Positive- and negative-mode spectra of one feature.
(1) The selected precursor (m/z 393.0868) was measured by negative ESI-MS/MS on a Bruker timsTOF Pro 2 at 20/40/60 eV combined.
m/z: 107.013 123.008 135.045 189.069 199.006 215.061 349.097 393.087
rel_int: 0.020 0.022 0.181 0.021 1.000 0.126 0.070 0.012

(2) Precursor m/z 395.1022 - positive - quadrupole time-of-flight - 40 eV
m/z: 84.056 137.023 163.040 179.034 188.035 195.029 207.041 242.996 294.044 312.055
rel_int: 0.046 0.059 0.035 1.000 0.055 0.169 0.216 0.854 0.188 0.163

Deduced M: 394.0941 from 393.0868 as [M-H]-; 394.0949 from 395.1022 as [M+H]+.
1. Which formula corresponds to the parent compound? C16H18N4O6S
2. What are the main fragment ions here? from the [M+H]+ precursor, 312.055 C13H14NO6S+, 294.044 C13H12NO5S+, 242.996 C9H7O6S+, 179.034 C9H7O4+, 137.023 C7H5O3+
3. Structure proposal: Cn1cnnc1C1CCCN1S(=O)(=O)c1cc2c(c(C(=O)O)c1)OCCO2
